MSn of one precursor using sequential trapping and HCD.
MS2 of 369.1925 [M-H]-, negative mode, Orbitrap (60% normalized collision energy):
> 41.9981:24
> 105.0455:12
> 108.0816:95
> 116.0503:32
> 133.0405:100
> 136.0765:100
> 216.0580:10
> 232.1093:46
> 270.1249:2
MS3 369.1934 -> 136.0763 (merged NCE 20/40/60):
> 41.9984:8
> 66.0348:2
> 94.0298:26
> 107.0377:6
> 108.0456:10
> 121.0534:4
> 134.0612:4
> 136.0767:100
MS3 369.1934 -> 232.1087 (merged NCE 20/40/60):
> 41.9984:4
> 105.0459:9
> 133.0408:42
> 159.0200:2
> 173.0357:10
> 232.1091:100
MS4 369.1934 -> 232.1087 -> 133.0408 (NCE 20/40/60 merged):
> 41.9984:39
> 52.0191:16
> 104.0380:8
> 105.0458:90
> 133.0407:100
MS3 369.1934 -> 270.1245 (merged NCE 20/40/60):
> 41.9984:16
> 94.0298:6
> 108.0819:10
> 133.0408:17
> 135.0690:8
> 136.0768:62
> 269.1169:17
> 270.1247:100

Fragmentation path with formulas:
C20H25N4O3- -(C12H15N3O2)-> C8H10NO-
C20H25N4O3- -(C8H11NO)-> C12H14N3O2- -(C5H9NO)-> C7H5N2O-
C20H25N4O3- -(C5H9NO)-> C15H16N3O2-
- Give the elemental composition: C20H26N4O3
- SMILES: CC(C)c1cc(C(=O)Nc2ccc(NC(=O)CCN(C)C)cc2)cc(=O)[nH]1
